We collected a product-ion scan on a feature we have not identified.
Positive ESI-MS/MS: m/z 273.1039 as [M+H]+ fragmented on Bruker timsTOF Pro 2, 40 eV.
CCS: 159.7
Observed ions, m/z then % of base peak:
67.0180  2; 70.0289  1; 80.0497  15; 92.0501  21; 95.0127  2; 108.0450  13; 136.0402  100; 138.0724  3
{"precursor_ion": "C15H14FN2O2+", "formula": "C15H13FN2O2", "rdbe": "10", "groups": "amide, benzene ring, pyridine, aryl fluoride", "smiles": "C1Cc2ccc(F)cc2N1C(=O)c1c[nH]c(C)cc1=O", "name": "5-(6-fluoro-2,3-dihydro-1H-indole-1-carbonyl)-2-methyl-1,4-dihydropyridin-4-one"}
